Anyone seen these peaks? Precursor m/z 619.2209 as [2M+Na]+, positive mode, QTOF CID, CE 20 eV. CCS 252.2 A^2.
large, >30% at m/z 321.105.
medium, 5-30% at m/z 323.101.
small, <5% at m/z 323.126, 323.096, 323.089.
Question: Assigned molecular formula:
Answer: C14H19FN2O2S
